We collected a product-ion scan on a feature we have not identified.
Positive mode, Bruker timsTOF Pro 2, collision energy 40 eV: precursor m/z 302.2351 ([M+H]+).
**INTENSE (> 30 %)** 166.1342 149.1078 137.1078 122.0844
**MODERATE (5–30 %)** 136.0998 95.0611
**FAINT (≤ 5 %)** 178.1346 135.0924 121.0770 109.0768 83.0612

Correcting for [M+H]+, the parent compound comes out at 302.2351 - 1.0073 = 301.2278 Da.
5 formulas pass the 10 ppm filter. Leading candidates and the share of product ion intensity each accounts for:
C14H28FN5O +0.1 ppm, 85%
C16H32ClN3 -2.2 ppm, 1%
C17H27N5 +3.9 ppm, 100%
C14H31N5S -7.3 ppm, 85%
C16H31NO4 +8.3 ppm, 0%
Record: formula C17H27N5; mass accuracy +3.9 ppm; RDBE 7; chosen by fragment support.
MS2 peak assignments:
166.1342 C9H16N3+, loss of C8H12N2
149.1078 C9H13N2+, loss of C8H15N3
137.1078 C8H13N2+, loss of C9H15N3
136.0998 C8H12N2+, loss of C9H16N3
122.0844 C7H10N2+, loss of C10H18N3
109.0768 C6H9N2+, loss of C11H19N3
95.0611 C5H7N2+, loss of C12H21N3
Substructures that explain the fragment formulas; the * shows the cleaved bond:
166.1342 *CNCc1c[nH]nc1C(C)(C)C
149.1078 *CC1CCCn2cc(C)nc21
137.1078 *Cc1c[nH]nc1C(C)(C)C
122.0844 *c1c[nH]nc1C(C)(C)C
In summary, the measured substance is Cc1cn2c(n1)C(CNCc1c[nH]nc1C(C)(C)C)CCC2, of composition C17H27N5.
